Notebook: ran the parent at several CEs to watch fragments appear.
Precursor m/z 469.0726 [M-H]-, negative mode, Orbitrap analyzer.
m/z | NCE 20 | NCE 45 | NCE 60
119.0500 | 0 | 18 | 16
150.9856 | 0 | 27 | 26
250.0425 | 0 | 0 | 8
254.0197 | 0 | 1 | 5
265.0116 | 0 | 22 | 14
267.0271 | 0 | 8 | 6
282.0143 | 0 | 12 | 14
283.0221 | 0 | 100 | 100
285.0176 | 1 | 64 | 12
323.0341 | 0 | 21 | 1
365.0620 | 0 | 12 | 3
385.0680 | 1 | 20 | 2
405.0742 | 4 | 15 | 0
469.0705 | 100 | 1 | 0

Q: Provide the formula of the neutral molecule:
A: C25H17F3O4S
Q: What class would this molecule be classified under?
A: Phenylpropanoids and polyketides > Cinnamic acids and derivatives > Cinnamic acids
Q: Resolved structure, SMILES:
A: CC(F)(F)c1cc(F)ccc1-c1sc2cc(O)ccc2c1Oc1ccc(C=CC(=O)O)cc1
